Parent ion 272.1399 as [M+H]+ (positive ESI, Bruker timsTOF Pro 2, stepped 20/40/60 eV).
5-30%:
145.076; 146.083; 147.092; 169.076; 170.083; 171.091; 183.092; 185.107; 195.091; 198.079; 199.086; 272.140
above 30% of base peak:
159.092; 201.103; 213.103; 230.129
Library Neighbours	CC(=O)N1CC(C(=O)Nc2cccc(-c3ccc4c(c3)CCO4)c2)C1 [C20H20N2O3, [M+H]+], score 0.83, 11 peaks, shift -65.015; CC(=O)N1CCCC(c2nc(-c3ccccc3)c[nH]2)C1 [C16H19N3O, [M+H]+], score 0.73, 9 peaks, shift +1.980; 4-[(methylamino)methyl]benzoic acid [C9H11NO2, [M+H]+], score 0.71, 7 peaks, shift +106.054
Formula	C15H17N3O2
Precursor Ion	C15H18N3O2+
Fragments	230.129 C13H16N3O+, 213.103 C13H13N2O+, 201.103 C12H13N2O+, 183.092 C12H11N2+, 159.092 C10H11N2+
Smiles	CC(=O)N1CC(C(=O)Nc2ccc3[nH]c(C)cc3c2)C1
